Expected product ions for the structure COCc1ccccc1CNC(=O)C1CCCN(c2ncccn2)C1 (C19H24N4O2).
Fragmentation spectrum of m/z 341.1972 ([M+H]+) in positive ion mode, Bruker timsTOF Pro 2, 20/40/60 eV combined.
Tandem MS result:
M/Z | I(rel) [%] | label
341.1984 | 74 | C19H25N4O2+
309.1718 | 48 | C18H21N4O+
291.1612 | 11 | C18H19N4+
190.0982 | 45 | C10H12N3O+
189.1142 | 12 | C10H13N4+
172.0879 | 5 | C10H10N3+
162.1033 | 100 | C9H12N3+
134.0719 | 53 | C7H8N3+
122.0716 | 8 | C6H8N3+
121.0655 | 14 | C8H9O+
108.0563 | 25 | C5H6N3+
105.0705 | 20 | C8H9+
97.0405 | 8 | 
93.0707 | 20 | C7H9+
91.0551 | 9 | C7H7+
79.0300 | 6 | C4H3N2+
77.0394 | 10 | C6H5+
